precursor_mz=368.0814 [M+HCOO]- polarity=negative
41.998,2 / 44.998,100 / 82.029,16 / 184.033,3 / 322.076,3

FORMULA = C15H15ClFN3O2
FRAGMENTS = 322.076 C15H14ClFN3O2-; 82.029 C4H4NO-
NEUTRAL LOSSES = CH2O2 (formic acid from the adduct) to 322.076
RDBE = 9
SMILES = Cc1cc(CNC(=O)NC2CC2c2ccc(Cl)c(F)c2)no1
INSTRUMENT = Orbitrap ID-X
COLLISION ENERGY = NCE 20
